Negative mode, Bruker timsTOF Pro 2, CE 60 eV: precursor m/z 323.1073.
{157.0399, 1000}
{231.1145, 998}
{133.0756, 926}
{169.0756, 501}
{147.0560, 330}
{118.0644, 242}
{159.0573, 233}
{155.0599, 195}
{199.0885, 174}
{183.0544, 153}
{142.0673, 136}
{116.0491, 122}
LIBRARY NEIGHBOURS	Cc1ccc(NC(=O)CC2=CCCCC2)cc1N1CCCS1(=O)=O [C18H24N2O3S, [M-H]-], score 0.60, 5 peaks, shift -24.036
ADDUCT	[M-H]-
FORMULA	C15H20N2O4S
FRAGMENTS	231.1145 C13H15N2O2-; 169.0756 C11H9N2-; 133.0756 C8H9N2-
NAME	N-[3-(1,1-dioxo-1lambda6,2-thiazolidin-2-yl)-4-methylphenyl]-1-methoxycyclopropane-1-carboxamide
SMILES	COC1(C(=O)Nc2ccc(C)c(N3CCCS3(=O)=O)c2)CC1
